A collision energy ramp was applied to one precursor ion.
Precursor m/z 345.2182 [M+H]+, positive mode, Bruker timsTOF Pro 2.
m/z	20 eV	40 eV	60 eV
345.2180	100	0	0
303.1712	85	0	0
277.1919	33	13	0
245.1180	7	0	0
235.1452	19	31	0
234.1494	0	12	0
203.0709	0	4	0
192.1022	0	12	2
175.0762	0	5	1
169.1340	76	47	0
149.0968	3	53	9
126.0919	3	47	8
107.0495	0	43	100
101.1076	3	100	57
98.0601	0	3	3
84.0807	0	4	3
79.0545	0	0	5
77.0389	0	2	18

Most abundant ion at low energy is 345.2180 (C20H29N2O3+); at high energy it is 107.0495 (C7H7O+).
FRAGMENTS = 303.1712 C17H23N2O3+; 277.1919 C16H25N2O2+; 235.1452 C13H19N2O2+; 234.1494 C14H20NO2+; 192.1022 C11H14NO2+; 169.1340 C9H17N2O+; 149.0968 C10H13O+; 126.0919 C7H12NO+
FORMULA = C20H28N2O3
SMILES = CC(C)Oc1cccc(CC(=O)N2CCCN(C(=O)C3CC3)CC2)c1
